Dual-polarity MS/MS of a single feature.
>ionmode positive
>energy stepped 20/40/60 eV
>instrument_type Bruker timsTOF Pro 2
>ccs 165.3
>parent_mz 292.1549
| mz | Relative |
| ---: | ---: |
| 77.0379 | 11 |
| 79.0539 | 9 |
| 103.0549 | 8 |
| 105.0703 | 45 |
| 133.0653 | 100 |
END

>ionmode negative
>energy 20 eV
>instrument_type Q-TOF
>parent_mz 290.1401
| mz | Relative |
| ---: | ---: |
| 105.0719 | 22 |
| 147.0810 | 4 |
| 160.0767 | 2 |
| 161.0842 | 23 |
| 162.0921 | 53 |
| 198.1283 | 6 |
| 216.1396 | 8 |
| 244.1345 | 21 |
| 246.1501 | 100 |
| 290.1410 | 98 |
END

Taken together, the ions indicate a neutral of 291.1476 from 292.1549 as [M+H]+, 291.1474 from 290.1401 as [M-H]-.
{"formula": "C16H21NO4", "fragments": "from the [M+H]+ precursor, 133.0653 C9H9O+; 105.0703 C8H9+; 103.0549 C8H7+; 77.0379 C6H5+", "name": "2-[1-(2,5-dimethylphenyl)-N-(oxan-4-yl)formamido]acetic acid", "smiles": "Cc1ccc(C)c(C(=O)N(CC(=O)O)C2CCOCC2)c1"}
